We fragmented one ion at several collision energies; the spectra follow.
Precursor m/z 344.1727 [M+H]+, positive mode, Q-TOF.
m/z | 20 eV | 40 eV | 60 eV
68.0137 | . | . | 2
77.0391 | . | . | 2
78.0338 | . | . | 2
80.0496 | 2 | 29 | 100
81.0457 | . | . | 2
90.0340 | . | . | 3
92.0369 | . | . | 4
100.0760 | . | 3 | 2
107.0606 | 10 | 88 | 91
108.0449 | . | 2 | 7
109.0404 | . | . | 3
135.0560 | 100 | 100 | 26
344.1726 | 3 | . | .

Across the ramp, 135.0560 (C7H7N2O+) is the base peak at the low end and 80.0496 (C5H6N+) at the high end.
Fragments: 135.0560 C7H7N2O+, 107.0606 C6H7N2+, 80.0496 C5H6N+
Formula: C17H21N5O3
Smiles: CC1OCCN(C(=O)c2c[nH]nc2C2CC2)C1c1nc(C2CC2)no1
